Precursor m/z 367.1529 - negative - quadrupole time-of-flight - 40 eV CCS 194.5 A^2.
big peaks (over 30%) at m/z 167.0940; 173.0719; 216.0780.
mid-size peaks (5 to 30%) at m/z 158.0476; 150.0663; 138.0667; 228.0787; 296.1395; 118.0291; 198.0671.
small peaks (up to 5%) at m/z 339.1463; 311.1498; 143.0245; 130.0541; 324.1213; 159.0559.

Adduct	[M-H]-
Neutral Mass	368.1597
Formula	C18H20N6O3
Fragments	228.0787 C12H10N3O2-; 216.0780 C11H10N3O2-; 198.0671 C11H8N3O-; 173.0719 C10H9N2O-; 167.0940 C7H11N4O-; 150.0663 C7H8N3O-; 138.0667 C6H8N3O-
Rdbe	12
Smiles	COc1cccc(-c2cc(C(=O)N3CCCC(c4nc(=O)[nH][nH]4)C3)[nH]n2)c1
